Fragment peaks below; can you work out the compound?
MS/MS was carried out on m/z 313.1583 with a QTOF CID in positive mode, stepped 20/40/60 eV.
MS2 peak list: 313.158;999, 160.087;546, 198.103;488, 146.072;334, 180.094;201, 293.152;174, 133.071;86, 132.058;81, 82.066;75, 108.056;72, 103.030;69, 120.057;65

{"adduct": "[M+H]+", "neutral_mass": "312.1499", "precursor_ion": "C16H18FN6+", "formula": "C16H17FN6", "rdbe": "11", "groups": "aniline nitrogen; nitrile; pyridine; pyrrolidine; pyrimidine", "smiles": "CN(CC1CC(F)CN1c1ccncn1)c1ccc(C#N)cn1"}
